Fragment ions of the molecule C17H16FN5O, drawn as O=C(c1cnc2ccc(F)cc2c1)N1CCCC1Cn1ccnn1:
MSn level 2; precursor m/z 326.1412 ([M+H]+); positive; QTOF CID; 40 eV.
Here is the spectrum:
146.0404,71% 174.0354,100% 187.0680,5% 257.1090,53%
CCS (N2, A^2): 174.3
